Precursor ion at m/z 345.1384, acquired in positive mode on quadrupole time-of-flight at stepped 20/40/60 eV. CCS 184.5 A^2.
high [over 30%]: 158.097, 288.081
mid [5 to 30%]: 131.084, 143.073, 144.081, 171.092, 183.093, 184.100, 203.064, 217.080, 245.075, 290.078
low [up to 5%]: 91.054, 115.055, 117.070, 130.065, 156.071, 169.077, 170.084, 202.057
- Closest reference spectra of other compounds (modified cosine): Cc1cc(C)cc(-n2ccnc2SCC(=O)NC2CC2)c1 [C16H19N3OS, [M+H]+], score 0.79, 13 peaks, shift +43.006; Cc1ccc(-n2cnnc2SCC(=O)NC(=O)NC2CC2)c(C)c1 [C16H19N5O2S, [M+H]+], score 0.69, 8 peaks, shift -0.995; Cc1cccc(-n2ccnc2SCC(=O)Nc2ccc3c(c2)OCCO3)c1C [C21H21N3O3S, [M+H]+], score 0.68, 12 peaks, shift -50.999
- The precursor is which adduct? [M+H]+
- What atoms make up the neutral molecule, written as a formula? C17H20N4O2S
- Which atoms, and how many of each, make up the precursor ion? C17H21N4O2S+
- Peak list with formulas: 288.081 C14H14N3O2S+; 245.075 C13H13N2OS+; 171.092 C11H11N2+
- What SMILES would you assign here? Cc1ccc(-n2ccnc2SCC(=O)NC(=O)NC2CC2)c(C)c1
